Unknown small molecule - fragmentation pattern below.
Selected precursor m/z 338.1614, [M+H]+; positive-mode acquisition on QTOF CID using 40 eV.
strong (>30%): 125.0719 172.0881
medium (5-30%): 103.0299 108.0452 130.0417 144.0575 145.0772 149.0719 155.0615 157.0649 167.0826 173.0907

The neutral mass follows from [M+H]+ as 338.1614 - 1.0073 = 337.1541 Da.
Mass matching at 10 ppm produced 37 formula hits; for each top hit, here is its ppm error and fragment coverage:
C18H19N5O2 +0.7 ppm, 100%
C15H20FN5O3 -2.7 ppm, 100%
C13H20ClN9 +3.3 ppm, 97%
C16H24N3O3P -4.2 ppm, 97%
C15H23N5O2S -9.3 ppm, 100%
Coverage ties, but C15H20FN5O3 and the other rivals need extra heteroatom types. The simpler C18H19N5O2 is right (+0.7 ppm; RDBE 12).
Fragment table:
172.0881 C10H10N3+, loss of C8H10N2O2
167.0826 C8H11N2O2+, loss of C10H9N3
155.0615 C10H7N2+, loss of C8H13N3O2
149.0719 C8H9N2O+, loss of C10H11N3O
145.0772 C9H9N2+, loss of C9H11N3O2
130.0417 C7H4N3+, loss of C11H16N2O2
125.0719 C6H9N2O+, loss of C12H11N3O
108.0452 C6H6NO+, loss of C12H14N4O
103.0299 C6H3N2+, loss of C12H17N3O2
Candidate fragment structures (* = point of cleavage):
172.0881 *C1CCN(c2ncccc2C#N)C1
167.0826 *Oc1ccnc(CNC(C)=O)c1
149.0719 *c1ccnc(CNC(C)=O)c1
145.0772 *c1cccnc1N1CCC(*)C1
All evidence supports C18H19N5O2 with the connectivity CC(=O)NCc1cc(OC2CCN(c3ncccc3C#N)C2)ccn1.
